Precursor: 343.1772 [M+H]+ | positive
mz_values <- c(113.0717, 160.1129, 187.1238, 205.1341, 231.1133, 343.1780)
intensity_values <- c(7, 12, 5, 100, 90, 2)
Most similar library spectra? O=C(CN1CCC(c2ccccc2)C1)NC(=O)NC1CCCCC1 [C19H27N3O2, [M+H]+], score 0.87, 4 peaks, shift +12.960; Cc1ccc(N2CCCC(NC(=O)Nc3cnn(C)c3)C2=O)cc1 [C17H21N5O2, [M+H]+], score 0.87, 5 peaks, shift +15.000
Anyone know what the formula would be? C18H22N4O3
PRECURSOR_FORMULA: C18H23N4O3+
Structure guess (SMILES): Cc1ccc(N2CCCC(NC(=O)NCc3cc(C)on3)C2=O)cc1
Name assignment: 3-[(5-methyl-1,2-oxazol-3-yl)methyl]-1-[1-(4-methylphenyl)-2-oxopiperidin-3-yl]urea
Which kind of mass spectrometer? Bruker timsTOF Pro 2
Energy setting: 20 eV
CCS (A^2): 184.7
